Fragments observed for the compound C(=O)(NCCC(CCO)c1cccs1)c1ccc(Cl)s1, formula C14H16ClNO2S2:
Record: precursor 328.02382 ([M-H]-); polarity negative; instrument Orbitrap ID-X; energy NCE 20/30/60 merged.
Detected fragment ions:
41.99802 100
80.97980 54
116.95663 78
210.05859 82
292.04712 3
328.02295 40
